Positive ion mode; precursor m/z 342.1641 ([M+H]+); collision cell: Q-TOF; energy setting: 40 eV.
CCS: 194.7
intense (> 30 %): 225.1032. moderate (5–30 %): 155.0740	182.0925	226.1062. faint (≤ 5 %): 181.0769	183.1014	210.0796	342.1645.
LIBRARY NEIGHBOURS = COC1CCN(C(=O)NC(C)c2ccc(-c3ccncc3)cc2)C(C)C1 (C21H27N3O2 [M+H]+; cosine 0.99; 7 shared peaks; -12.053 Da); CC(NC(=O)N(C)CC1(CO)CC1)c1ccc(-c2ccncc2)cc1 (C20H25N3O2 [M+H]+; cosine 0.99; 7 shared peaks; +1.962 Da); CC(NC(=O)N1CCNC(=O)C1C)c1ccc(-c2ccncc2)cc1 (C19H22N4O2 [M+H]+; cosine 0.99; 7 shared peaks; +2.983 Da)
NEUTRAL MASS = 341.1562
FORMULA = C19H23N3OS
PRECURSOR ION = C19H24N3OS+
FRAGMENTS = 225.1032 C14H13N2O+; 155.0740 C11H9N+
SMILES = CC(NC(=O)N1CCCSCC1)c1ccc(-c2ccncc2)cc1
